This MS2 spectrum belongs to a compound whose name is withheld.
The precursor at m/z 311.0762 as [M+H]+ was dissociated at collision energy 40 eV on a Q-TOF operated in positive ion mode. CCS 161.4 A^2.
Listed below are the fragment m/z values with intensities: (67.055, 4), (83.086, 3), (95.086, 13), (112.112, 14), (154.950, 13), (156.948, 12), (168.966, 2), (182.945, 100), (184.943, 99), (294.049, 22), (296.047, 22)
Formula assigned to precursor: C14H20BrN2O+. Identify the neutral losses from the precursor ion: H3N (ammonia) to 294.049. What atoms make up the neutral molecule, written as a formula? C14H19BrN2O. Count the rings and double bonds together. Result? 6. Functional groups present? amide; primary amine; benzene ring; piperidine; aryl bromide. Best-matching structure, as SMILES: Brc1ccccc1C(=O)N1CCCC(C)C1CN. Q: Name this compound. 1-[1-(2-bromobenzoyl)-3-methylpiperidin-2-yl]methanamine.
